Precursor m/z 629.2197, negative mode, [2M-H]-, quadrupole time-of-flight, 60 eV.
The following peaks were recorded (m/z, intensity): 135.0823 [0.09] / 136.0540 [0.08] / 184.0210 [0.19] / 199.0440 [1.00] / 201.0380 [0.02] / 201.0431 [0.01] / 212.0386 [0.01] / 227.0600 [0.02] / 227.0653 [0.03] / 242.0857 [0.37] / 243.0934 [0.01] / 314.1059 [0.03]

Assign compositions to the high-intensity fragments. 314.1059 C14H20NO5S-; 242.0857 C11H16NO3S-; 199.0440 C9H11O3S-; 135.0823 C9H11O-. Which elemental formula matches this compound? C14H21NO5S. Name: 2-(N-ethyl-4-methoxy-3,5-dimethylbenzenesulfonamido)propanoic acid. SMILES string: O(C)c1c(C)cc(S(=O)(=O)N(CC)C(C)C(=O)O)cc1C.
